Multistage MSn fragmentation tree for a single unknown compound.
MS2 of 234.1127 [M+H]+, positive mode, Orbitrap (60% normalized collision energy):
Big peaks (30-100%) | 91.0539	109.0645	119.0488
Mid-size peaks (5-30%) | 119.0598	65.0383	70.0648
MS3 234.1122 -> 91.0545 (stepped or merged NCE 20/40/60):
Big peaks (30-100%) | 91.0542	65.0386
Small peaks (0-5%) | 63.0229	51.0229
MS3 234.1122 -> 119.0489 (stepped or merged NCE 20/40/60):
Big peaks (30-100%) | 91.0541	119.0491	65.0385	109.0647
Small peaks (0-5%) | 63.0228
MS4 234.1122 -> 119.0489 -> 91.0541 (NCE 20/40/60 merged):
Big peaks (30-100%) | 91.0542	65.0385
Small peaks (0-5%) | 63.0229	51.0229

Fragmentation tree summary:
C13H16NO3+ -(C6H9NO3)-> C7H7+
C13H16NO3+ -(C5H9NO2)-> C8H7O+ -(CO)-> C7H7+
What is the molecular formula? C13H15NO3. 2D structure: Cc1cccc(C(=O)NC2(C(=O)O)CCC2)c1.
